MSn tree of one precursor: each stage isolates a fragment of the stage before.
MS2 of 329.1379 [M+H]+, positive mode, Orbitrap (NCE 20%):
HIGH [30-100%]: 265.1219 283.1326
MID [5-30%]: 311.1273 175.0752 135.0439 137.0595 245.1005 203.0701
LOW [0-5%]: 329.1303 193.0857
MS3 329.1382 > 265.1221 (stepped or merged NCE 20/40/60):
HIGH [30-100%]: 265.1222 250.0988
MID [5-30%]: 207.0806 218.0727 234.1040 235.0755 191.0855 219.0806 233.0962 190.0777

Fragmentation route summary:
C19H21O5+ -(CH4O3)-> C18H17O2+
FORMULA	C19H20O5
CLASS	Phenylpropanoids and polyketides > Stilbenes
SMILES	COc1ccc(C(=O)C(CCC(=O)O)c2ccc(OC)cc2)cc1
